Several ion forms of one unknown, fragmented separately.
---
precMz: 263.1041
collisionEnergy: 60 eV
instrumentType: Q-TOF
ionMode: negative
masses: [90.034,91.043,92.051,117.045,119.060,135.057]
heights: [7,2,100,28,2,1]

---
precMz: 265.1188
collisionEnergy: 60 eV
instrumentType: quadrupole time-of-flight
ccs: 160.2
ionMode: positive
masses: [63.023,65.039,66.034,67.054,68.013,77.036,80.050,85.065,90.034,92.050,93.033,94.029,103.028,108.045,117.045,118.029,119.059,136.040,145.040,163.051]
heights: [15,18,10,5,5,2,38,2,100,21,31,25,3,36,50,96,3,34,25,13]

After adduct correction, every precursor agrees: 264.1114 from 263.1041 as [M-H]-; 264.1115 from 265.1188 as [M+H]+.
{"formula": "C13H16N2O4", "fragments": "from the [M-H]- precursor, 117.045 C7H5N2-; 92.051 C6H6N-; 90.034 C6H4N-", "smiles": "O=C(NC1(C)CCOC1)c1ccc(C(=O)O)c(C)n1"}
